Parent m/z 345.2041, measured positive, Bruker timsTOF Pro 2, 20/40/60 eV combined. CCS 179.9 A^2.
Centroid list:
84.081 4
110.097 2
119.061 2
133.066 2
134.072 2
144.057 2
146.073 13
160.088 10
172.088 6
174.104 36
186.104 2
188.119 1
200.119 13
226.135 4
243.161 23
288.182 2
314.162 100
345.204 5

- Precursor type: [M+H]+
- Provide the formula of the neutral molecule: C17H24N6O2
- Structural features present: amide, imide, tertiary amine, urea, benzene ring, imidazole
- Compound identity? 1-{2-[4-(1H-1,3-benzodiazol-2-yl)-1,4-diazepan-1-yl]propanoyl}-3-methylurea
- Best-matching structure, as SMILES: CNC(=O)NC(=O)C(C)N1CCCN(c2nc3ccccc3[nH]2)CC1
